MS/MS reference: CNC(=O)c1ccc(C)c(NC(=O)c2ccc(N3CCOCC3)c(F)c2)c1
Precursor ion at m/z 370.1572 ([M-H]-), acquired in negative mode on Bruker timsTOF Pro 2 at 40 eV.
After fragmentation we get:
peak MZ Intensity annotation
1 91.0194 152
2 130.0660 57 C9H8N-
3 132.0456 943 C8H6NO-
4 160.0770 127 C10H10NO-
5 180.0835 320 C10H11FNO-
6 189.0672 1000 C10H9N2O2-
7 352.1477 327 C20H19FN3O2-
8 370.1586 442 C20H21FN3O3-
